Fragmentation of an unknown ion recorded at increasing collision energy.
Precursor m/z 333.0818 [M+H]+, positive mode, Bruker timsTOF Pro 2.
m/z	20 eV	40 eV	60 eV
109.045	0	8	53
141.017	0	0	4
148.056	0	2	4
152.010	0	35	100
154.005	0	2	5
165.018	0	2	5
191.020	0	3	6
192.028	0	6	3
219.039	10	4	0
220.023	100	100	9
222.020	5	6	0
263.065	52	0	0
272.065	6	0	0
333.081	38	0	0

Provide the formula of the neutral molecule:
C15H13FN4O2S
Resolved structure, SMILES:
CC(NC(=O)c1csc(Cc2cccc(F)c2)n1)c1ncon1
